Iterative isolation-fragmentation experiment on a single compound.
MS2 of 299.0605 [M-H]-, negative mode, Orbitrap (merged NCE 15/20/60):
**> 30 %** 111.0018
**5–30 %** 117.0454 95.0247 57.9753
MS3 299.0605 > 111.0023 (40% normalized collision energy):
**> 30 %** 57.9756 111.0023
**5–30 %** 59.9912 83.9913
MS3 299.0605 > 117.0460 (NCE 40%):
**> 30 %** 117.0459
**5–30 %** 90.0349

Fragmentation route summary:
C14H11N4O2S- -(C10H8N2O2)-> C4H3N2S-
C14H11N4O2S- -(C7H6N2O2S)-> C7H5N2-
Empirical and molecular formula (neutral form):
C14H12N4O2S
Connectivity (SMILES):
N#Cc1cccc(NC(=O)OCCSc2ncccn2)c1
Putative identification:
2-(2-pyrimidinylsulfanyl)ethyl 3-cyanophenylcarbamate
